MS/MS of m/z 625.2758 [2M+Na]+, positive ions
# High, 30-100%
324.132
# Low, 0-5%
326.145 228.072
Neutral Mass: 301.1426
Formula: C16H19N3O3
Fragments: 324.132 C16H19N3NaO3+
Instrument: Bruker timsTOF Pro 2
Collision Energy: 60 eV
Ccs: 270.2
